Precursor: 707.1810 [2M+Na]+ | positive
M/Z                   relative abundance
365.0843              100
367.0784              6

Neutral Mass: 342.0951
Formula: C17H15FN4OS
Fragments: 365.0843 C17H15FN4NaOS+
Instrument: Bruker timsTOF Pro 2
Collision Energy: 20 eV
Ccs: 254.4
